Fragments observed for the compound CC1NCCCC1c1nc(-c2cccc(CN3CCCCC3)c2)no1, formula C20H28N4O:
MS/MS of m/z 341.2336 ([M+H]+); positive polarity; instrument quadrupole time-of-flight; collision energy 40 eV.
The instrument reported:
INTENSE [30-100%]: 82.0654,84.0811,131.0603,133.0765,159.0917,172.0996,187.0867,187.1236,200.0950,213.1024,215.1186,341.2343.
Ion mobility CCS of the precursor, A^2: 196.0
